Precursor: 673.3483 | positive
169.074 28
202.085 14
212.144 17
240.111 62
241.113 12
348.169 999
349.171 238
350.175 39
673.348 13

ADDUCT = [2M+Na]+
NEUTRAL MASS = 325.1790
FORMULA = C19H23N3O2
SMILES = CCc1ccc(-c2noc(C(C)NC(=O)C3C4CCCC43)n2)cc1
INSTRUMENT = Bruker timsTOF Pro 2
COLLISION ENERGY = 20/40/60 eV combined
CCS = 260.3
